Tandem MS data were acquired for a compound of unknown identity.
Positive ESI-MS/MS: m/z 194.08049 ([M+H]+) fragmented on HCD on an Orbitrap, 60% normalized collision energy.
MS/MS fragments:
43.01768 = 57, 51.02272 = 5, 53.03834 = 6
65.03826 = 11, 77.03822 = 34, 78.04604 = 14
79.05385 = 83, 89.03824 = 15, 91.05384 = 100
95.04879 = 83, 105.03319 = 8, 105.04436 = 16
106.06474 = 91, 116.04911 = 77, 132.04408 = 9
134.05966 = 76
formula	C10H11NO3
groups	carboxylic acid; amide; benzene ring
smiles	CC(=O)N(C)c1ccccc1C(=O)O
